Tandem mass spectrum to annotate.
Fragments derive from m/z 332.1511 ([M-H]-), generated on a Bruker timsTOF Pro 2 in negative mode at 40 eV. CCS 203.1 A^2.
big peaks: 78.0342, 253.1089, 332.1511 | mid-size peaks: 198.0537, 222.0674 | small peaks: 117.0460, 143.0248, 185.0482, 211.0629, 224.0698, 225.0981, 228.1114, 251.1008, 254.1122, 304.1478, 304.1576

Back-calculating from [M-H]-, 332.1511 + 1.0073 yields a neutral mass of 333.1584 Da.
Of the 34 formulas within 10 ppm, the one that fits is C19H19N5O (-1.8 ppm, RDBE 13).
Going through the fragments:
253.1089 C14H13N4O-, loss of C5H5N
222.0674 C13H8N3O-, loss of C6H10N2
198.0537 C10H6N4O-, loss of C9H12N
117.0460 C7H5N2-, loss of C12H13N3O
78.0342 C5H4N-, loss of C14H14N4O
These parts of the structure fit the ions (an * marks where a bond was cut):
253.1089 *C(=O)Nc1ccc(-c2nnc3n2CCCCC3)cc1
78.0342 *c1cccnc1
Correct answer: O=C(Nc1ccc(-c2nnc3n2CCCCC3)cc1)c1cccnc1 with formula C19H19N5O
